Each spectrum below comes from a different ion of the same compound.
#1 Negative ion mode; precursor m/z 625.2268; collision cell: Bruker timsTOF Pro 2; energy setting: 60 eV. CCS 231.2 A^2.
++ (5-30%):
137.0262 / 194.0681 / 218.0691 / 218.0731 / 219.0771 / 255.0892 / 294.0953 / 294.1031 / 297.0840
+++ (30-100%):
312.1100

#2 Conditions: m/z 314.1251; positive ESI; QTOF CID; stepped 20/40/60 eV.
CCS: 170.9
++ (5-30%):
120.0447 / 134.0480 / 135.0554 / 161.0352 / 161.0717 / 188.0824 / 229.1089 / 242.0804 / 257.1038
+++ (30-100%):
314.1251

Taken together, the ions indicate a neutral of 313.1170 from 625.2268 as [2M-H]-; 313.1178 from 314.1251 as [M+H]+.
Formula	C15H15N5O3
Fragments	from the [2M-H]- precursor, 312.1100 C15H14N5O3-; 218.0691 C9H8N5O2-; 194.0681 C7H8N5O2-
Smiles	Cn1c(=O)c2c(nc3n2CCN3c2ccccc2O)n(C)c1=O
